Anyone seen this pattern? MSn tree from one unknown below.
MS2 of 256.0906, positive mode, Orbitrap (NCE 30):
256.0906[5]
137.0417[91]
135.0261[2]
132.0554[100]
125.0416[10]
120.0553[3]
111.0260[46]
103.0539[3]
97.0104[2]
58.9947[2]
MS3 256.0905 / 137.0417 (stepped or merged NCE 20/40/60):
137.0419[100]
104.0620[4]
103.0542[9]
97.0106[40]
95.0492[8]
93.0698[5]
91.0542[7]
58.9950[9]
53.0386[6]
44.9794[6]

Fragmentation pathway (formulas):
C14H14N3S+, minus C6H5N3 gives C8H9S+
Question: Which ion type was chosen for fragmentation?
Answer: [M+H]+
Question: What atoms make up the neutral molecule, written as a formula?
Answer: C14H13N3S
Question: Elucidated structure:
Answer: CC1c2ccsc2CCN1c1ccc(C#N)cn1
